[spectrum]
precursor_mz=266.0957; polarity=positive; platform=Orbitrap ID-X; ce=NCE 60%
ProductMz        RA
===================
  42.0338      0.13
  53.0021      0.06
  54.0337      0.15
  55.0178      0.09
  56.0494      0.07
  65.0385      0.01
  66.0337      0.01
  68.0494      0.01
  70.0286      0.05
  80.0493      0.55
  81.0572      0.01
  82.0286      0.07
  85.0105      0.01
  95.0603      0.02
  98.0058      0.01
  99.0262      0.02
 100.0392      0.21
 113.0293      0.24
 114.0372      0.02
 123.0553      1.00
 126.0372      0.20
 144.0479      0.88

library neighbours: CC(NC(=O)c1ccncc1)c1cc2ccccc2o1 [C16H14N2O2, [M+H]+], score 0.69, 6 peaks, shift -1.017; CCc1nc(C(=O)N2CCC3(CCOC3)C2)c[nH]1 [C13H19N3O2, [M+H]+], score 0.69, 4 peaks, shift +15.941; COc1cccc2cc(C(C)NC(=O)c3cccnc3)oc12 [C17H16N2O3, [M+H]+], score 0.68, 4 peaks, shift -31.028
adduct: [M]+
formula: C12H16N3O2S+
class: Organoheterocyclic compounds > Diazines > Pyrimidines and pyrimidine derivatives
smiles: s1c[n+](Cc2cnc(C)[nH]c2=O)c(C)c1CCO
name: Oxythiamine
